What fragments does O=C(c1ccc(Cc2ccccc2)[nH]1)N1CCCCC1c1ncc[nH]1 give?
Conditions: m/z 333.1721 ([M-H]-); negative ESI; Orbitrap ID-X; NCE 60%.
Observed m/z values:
Tall (30-100%) | 41.9981 [CNO-], 106.0531 [C6H6N2-], 150.1030 [C8H12N3-], 156.0812 [C11H10N-]
Medium (5-30%) | 67.0296 [C3H3N2-], 121.0766 [C7H9N2-], 133.0764 [C8H9N2-], 148.0875 [C8H10N3-], 181.0763 [C12H9N2-], 199.0871 [C12H11N2O-]
Short (0-5%) | 80.0375 [C4H4N2-], 117.0454 [C7H5N2-]
